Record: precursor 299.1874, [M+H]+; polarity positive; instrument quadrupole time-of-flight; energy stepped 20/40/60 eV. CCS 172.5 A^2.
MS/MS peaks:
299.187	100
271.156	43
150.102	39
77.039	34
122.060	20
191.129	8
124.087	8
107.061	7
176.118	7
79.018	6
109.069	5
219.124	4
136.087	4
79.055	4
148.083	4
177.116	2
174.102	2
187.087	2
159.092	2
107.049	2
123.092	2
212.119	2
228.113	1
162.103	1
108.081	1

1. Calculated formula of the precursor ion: C17H23N4O+
2. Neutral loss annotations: C2H4 (ethylene) to 271.156
3. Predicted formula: C17H22N4O
4. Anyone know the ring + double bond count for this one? 9
5. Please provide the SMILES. c1(N2CCN(C(=O)C3(C#C)CCC3)CC2)nc(C)cc(C)n1
6. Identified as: 2-[4-(1-ethynylcyclobutanecarbonyl)piperazin-1-yl]-4,6-dimethylpyrimidine
